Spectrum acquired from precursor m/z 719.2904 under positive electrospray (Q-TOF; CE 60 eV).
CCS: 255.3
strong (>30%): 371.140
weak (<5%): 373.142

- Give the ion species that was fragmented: [2M+Na]+
- Elemental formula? C18H24N2O3S
- Assign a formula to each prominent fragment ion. 371.140 C18H24N2NaO3S+
